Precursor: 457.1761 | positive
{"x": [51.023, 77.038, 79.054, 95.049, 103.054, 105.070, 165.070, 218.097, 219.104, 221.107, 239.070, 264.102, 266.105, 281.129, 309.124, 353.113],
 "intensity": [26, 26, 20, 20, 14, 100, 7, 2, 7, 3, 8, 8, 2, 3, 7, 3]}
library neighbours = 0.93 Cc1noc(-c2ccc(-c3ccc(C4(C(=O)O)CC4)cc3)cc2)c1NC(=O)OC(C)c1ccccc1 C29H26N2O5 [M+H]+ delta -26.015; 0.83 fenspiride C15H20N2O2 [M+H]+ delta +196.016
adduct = [M+H]+
neutral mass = 456.1685
candidate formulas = C18H26F2N8S2 (-0.4 ppm), C27H24N2O5 (+0.7 ppm), C18H33ClN2O7S (-1.9 ppm), C11H31F2N8O3PS2 (+4.8 ppm); 129 CHNOPSFCl formulas within 5 ppm
formula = C27H24N2O5
fragments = 264.102 C17H14NO2+, 105.070 C8H9+, 103.054 C8H7+, 79.054 C6H7+, 77.038 C6H5+
diagnostic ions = 77.038 = phenyl
smiles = c1ccc(C(C)OC(=O)Nc2c(C)noc2-c2ccc(-c3ccc(CC(=O)O)cc3)cc2)cc1
instrument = Orbitrap ID-X, MSn scans merged into one pseudo-MS2
collision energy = merged NCE 15/20/40/60
